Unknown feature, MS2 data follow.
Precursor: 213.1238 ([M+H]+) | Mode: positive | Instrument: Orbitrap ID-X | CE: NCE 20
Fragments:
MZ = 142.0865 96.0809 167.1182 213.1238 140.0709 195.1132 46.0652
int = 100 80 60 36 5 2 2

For [M+H]+ the neutral molecule weighs 213.1238 - 1.0073 = 212.1165.
The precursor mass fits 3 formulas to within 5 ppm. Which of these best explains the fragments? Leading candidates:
C10H16N2O3 +2.0 ppm, 100%
C8H18F2N2S +3.1 ppm, 1%
C7H17FN2O4 -3.4 ppm, 1%
m/z 142.0865 unexplained by C8H18F2N2S; explained by C10H16N2O3 as C7H12NO2+.
Final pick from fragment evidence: C10H16N2O3, at +2.0 ppm, RDBE 4.
Going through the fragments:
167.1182 C9H15N2O+, loss of formic acid (or H2O + CO) (CH2O2)
142.0865 C7H12NO2+, loss of C3H5NO
140.0709 C7H10NO2+, loss of C3H7NO
96.0809 C6H10N+, loss of C4H7NO3
Likely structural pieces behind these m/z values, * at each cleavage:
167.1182 *C1C2CCC(C2)N1C(=O)NCC
142.0865 *N1C2CCC(C2)C1C(=O)O
140.0709 *N1C2CCC(C2)C1C(=O)O
96.0809 *C1C2CCC(C2)N1*
Note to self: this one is CCNC(=O)N1C2CCC(C2)C1C(=O)O, C10H16N2O3.
